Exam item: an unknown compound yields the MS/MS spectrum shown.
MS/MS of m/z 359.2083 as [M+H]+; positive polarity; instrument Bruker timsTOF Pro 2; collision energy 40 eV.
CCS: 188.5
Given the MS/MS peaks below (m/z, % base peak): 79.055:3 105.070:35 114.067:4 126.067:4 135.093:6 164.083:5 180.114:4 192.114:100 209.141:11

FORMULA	C19H26N4O3
SMILES	Cc1ccccc1CC(=O)NCC1CC(c2nn(C)c(=O)n2C)CC1O
